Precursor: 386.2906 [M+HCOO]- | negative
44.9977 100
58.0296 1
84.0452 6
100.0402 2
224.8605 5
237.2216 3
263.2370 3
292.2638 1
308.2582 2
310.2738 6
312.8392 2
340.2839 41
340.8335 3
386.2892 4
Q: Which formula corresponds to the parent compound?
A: C20H39NO3
Q: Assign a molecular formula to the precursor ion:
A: C21H40NO5-
Q: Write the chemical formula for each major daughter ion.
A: 340.2839 C20H38NO3-; 310.2738 C19H36NO2-; 84.0452 C4H6NO-
Q: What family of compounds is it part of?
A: Sphingolipids / Ceramides
Q: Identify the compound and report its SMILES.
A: CCCCCCCCCCCCCC=CC(O)C(CO)NC(C)=O
Q: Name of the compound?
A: N-acetylsphingosine
Q: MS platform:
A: Orbitrap ID-X, MSn scans merged into one pseudo-MS2
Q: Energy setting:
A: merged NCE 15/20/40/60
